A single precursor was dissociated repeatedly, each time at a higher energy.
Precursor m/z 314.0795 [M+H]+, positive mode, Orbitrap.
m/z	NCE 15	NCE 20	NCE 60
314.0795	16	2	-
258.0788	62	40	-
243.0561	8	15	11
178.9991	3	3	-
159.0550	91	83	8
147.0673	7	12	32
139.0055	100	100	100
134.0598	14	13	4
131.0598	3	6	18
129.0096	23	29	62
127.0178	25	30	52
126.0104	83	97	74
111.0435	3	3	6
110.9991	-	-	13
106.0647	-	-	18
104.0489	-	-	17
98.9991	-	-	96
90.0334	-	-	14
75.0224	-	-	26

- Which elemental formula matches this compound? C15H12ClN5O
- Putative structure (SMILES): CN(C(=O)c1nnn(-c2ccc(Cl)cc2)n1)c1ccccc1
